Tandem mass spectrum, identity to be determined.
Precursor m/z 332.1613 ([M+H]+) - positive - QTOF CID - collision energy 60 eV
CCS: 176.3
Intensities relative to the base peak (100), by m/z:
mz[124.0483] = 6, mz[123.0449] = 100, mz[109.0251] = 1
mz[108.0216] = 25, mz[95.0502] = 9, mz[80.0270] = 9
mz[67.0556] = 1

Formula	C17H21N3O4
Groups	amide; morpholine; furan
Smiles	CCc1occc1C(=O)N1CCOC(C)C1c1nc(C2CC2)no1
